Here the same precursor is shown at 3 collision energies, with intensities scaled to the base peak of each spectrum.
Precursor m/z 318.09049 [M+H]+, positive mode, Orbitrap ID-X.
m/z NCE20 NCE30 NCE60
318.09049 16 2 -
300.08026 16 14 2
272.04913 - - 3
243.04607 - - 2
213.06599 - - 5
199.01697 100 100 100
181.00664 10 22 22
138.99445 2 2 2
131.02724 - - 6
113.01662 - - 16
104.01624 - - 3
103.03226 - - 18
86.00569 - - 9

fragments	300.08026 C15H14N3O2S+, 181.00664 C7H5N2O2S+, 113.01662 C4H5N2S+
formula	C15H15N3O3S
smiles	CCOc1ccc(NC(=O)c2cnc3n(c2=O)CCS3)cc1
